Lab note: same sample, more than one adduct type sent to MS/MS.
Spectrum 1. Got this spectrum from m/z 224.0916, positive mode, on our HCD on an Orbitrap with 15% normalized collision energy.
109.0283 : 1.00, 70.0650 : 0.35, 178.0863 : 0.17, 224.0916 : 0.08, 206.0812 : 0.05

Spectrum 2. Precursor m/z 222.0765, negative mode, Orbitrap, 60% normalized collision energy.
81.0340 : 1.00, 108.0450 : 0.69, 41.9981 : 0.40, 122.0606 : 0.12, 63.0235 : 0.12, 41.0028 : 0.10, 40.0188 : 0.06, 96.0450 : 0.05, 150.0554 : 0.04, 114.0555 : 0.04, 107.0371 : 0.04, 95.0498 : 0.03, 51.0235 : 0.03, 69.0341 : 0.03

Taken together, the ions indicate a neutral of 223.0843 from 224.0916 as [M+H]+; 223.0838 from 222.0765 as [M-H]-.
Formula: C11H13NO4
Fragments: from the [M-H]- precursor, 122.0606 C7H8NO-; 108.0450 C6H6NO-; 81.0340 C5H5O-; 63.0235 C5H3-; 41.9981 CNO-
Smiles: O=C(NC1(C(=O)O)CCC1)c1ccoc1C
